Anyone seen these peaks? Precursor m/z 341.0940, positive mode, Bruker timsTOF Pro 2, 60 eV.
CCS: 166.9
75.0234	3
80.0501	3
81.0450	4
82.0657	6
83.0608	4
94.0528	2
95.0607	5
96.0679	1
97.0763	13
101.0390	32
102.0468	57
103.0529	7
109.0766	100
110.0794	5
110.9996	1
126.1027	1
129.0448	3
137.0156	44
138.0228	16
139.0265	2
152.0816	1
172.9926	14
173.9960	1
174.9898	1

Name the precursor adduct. [M+H]+. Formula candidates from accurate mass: C12H19Cl2FN4O2 (-0.5 ppm), C15H18Cl2N4O (+2.8 ppm), C9H20Cl2F2N4O3 (-3.9 ppm), C14H17F4O3P (+4.6 ppm), C11H16N8OS2 (-6.3 ppm); 102 CHNOPSFCl formulas within 10 ppm. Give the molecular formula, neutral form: C15H18Cl2N4O. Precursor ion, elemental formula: C15H19Cl2N4O+. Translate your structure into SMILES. CC(NC(=O)NCCc1ccnn1C)c1ccc(Cl)c(Cl)c1.
